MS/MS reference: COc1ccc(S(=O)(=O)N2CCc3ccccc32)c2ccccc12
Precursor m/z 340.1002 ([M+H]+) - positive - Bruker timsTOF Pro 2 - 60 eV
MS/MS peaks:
118.065 100
119.073 45
91.054 11
127.054 8
114.047 7
142.042 5
145.065 4
130.042 3
CCS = 169.8
